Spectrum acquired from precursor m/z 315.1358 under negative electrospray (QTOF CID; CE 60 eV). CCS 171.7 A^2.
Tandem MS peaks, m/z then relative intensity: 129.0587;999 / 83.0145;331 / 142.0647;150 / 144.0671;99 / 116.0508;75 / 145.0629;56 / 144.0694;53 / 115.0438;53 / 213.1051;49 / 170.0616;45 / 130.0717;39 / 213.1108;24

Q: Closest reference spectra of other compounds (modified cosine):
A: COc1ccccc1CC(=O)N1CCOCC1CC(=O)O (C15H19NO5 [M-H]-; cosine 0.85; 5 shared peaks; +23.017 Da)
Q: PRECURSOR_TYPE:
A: [M-H]-
Q: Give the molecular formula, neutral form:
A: C17H20N2O4
Q: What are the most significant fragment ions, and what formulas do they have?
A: 144.0671 C6H10NO3-; 129.0587 C9H7N-; 116.0508 C8H6N-; 115.0438 C8H5N-; 83.0145 C4H3O2-
Q: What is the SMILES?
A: O=C(O)CC1COCCN1C(=O)CCc1ccc2[nH]ccc2c1
Q: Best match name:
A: 2-{4-[3-(1H-indol-5-yl)propanoyl]morpholin-3-yl}acetic acid
